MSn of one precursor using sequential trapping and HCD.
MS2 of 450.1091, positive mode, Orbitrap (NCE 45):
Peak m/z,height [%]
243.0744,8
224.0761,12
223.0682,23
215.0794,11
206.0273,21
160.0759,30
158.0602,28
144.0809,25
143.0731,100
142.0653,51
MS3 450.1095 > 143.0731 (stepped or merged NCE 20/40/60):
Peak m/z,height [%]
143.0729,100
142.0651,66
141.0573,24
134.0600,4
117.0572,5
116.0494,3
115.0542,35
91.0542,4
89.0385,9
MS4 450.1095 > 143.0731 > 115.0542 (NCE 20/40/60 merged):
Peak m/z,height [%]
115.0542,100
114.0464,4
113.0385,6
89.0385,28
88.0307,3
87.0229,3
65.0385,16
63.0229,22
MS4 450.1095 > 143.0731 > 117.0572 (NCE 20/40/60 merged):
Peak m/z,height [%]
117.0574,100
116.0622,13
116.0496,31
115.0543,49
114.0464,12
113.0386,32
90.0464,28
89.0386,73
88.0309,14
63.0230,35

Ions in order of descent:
C21H19F3N3O3S+ -(C11H10F3N2O3S)-> C10H9N+ -(CH2N)-> C9H7+
C21H19F3N3O3S+ -(C11H10F3N2O3S)-> C10H9N+ -(C2H2)-> C8H7N+
- Which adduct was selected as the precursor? [M+H]+
- Neutral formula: C21H18F3N3O3S
- Give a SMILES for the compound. Cc1ccc2ncccc2c1S(=O)(=O)N1CCNC(=O)C1c1ccc(C(F)(F)F)cc1
